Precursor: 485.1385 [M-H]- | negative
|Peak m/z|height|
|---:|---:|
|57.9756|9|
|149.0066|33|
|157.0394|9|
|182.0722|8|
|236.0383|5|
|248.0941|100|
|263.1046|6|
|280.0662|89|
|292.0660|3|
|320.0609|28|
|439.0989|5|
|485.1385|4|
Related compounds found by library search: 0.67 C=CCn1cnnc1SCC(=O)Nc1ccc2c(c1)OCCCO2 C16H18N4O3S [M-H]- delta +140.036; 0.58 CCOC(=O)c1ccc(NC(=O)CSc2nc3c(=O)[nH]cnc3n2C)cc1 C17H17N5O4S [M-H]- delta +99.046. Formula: C25H22N6O3S. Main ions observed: 439.0989 C23H15N6O2S-, 320.0609 C16H10N5OS-, 280.0662 C14H10N5S-, 248.0941 C14H10N5-, 236.0383 C11H10NO3S-, 149.0066 C8H5OS-, 57.9756 CNS-. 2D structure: CCOC(=O)c1ccccc1NC(=O)CSc1nnc2c3cc(-c4ccc(C)cc4)nn3ccn12. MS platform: Orbitrap ID-X, MSn scans merged into one pseudo-MS2. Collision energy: stepped or merged NCE 20/30/40/60.
